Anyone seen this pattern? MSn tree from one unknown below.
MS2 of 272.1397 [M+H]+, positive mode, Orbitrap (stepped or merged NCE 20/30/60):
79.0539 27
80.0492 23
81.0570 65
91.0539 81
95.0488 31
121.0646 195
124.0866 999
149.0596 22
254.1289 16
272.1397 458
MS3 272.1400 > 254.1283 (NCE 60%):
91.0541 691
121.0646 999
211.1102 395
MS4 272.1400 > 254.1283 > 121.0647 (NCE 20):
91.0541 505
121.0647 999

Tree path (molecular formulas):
C15H18N3O2+ -(H2O)-> C15H16N3O+ -(C7H7N3)-> C8H9O+
{"formula": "C15H17N3O2", "smiles": "COc1cccc(CC(=O)Nc2cc(C)c(C)nn2)c1"}
